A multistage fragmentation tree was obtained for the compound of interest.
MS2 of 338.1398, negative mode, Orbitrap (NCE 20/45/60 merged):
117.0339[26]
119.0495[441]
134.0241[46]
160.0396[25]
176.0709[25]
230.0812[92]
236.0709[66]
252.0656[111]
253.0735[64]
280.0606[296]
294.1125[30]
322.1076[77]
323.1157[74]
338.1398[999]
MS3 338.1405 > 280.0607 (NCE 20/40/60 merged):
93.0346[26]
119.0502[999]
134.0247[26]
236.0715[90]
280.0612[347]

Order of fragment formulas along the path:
C20H20NO4- -(C4H10)-> C16H10NO4-
1. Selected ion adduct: [M-H]-
2. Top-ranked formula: C20H21NO4
3. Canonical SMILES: CCCC(=O)Nc1ccc2c(c1)C(=O)CC(c1ccc(OC)cc1)O2
